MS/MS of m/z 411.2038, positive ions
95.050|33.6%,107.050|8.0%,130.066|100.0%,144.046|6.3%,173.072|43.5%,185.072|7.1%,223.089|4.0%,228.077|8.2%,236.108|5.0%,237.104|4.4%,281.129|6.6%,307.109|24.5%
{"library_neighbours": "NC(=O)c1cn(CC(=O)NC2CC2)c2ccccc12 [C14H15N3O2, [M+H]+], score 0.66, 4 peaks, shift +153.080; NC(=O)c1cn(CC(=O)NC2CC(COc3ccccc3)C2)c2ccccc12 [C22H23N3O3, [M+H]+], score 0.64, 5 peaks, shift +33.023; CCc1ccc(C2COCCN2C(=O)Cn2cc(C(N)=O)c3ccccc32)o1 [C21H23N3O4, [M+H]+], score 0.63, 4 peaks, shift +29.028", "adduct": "[M+H]+", "formula": "C22H26N4O4", "smiles": "Cc1ccc(C(CNC(=O)Cn2cc(C(N)=O)c3ccccc32)N2CCOCC2)o1", "name": "1-({[2-(5-methylfuran-2-yl)-2-(morpholin-4-yl)ethyl]carbamoyl}methyl)-1H-indole-3-carboxamide", "instrument": "Bruker timsTOF Pro 2", "collision_energy": "40 eV", "ccs": "191.4"}
